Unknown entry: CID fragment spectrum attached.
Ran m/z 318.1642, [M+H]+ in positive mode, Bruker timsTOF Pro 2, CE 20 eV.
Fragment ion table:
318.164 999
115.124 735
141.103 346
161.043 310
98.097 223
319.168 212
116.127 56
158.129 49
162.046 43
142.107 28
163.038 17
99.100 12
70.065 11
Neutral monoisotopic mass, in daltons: 317.1562. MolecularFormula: C17H23N3OS. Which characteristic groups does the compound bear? tertiary amine; urea; benzene ring; piperidine; thiophene. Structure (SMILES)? CC(NC(=O)NC1CCN(C)CC1)c1csc2ccccc12. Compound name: 3-[1-(1-benzothiophen-3-yl)ethyl]-1-(1-methylpiperidin-4-yl)urea.
